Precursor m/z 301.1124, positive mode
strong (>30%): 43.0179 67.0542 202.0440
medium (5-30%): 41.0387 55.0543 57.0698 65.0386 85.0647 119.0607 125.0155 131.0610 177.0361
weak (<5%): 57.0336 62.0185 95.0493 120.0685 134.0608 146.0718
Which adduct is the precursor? [M+H]+. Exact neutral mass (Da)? 300.1045. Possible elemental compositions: C9H15F3N4O4 (+1.9 ppm), C15H16N4OS (+2.1 ppm), C20H13FN2 (-3.8 ppm), C14H21ClN2OS (-4.0 ppm); 20 CHNOPSFCl formulas within 5 ppm. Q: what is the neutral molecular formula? C15H16N4OS. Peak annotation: 202.0440 C10H8N3S+; 85.0647 C5H9O+; 67.0542 C5H7+; 57.0698 C4H9+; 43.0179 C2H3O+. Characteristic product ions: 57.0698 = butyl cation. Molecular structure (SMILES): N#CCSc1nc(NCC2CCCO2)c2ccccc2n1. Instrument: Orbitrap ID-X. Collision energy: 60% (normalized).
